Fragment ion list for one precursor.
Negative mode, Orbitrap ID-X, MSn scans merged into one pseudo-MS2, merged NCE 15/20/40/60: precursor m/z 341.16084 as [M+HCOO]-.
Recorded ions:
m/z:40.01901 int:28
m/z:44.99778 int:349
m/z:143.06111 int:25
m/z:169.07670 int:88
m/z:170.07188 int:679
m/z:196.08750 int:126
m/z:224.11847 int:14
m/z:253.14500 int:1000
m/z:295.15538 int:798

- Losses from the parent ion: CH2O2 (formic acid from the adduct) to 295.15538
- So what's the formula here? C17H20N4O
- Groups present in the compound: amide, benzene ring, piperidine, pyrimidine
- What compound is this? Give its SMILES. C1(Nc2cc(-c3ccccc3)ncn2)CCN(C(C)=O)CC1
- Structure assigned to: 1-{4-[(6-phenylpyrimidin-4-yl)amino]piperidin-1-yl}ethan-1-one
